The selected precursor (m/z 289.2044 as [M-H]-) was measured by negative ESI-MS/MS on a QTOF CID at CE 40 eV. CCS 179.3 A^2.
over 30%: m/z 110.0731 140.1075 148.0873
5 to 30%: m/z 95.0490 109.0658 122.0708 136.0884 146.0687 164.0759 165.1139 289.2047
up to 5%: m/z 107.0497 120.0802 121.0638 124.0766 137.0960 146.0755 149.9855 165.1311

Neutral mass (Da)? 290.2107
Precursor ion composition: C16H25N4O-
Exercise: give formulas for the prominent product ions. 136.0884 C7H10N3-; 110.0731 C5H8N3-; 109.0658 C7H9O-
What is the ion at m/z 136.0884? C7H10N3-
Which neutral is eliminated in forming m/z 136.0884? C9H15NO
From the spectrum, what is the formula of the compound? C16H26N4O
How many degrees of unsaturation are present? 6
Substructure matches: amide
Annotated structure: CCc1nc2n(n1)CC(NC(=O)C1CCCCC1C)CC2
